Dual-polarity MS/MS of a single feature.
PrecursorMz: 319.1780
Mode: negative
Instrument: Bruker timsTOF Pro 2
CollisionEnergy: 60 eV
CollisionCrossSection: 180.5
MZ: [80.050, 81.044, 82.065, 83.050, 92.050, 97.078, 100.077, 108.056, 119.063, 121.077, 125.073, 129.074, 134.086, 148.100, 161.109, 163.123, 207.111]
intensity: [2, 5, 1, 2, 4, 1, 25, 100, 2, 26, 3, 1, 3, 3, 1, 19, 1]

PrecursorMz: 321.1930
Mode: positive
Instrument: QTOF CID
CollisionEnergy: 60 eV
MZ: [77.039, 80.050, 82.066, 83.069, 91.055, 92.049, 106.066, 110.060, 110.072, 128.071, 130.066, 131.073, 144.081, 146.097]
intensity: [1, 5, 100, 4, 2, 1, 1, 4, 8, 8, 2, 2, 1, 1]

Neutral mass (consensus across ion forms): 320.1853 from 319.1780 as [M-H]-, 320.1857 from 321.1930 as [M+H]+
FORMULA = C16H24N4O3
FRAGMENTS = from the [M-H]- precursor, 134.086 C8H10N2-; 121.077 C7H9N2-; 108.056 C5H6N3-; 100.077 C5H10NO-; 92.050 C6H6N-
SMILES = C1(NC(=O)CC(C)C)CC(C(=O)O)CC1n1cc(C2CC2)nn1
